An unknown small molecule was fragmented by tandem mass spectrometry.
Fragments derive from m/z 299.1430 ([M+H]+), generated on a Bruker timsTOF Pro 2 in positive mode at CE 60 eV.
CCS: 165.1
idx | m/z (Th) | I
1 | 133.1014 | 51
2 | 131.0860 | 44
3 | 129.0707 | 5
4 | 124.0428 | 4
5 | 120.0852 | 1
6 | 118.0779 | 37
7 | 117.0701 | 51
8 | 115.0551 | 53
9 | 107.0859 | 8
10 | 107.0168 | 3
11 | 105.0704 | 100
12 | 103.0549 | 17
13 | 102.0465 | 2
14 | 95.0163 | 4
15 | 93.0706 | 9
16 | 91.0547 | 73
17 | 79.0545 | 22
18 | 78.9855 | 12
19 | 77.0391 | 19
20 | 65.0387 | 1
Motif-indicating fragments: 91.0547 = benzyl/tropylium; 77.0391 = phenyl. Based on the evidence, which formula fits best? C14H22N2O3S. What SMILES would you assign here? Cc1cccc(C(C)NC(=O)NCCS(C)(=O)=O)c1C.
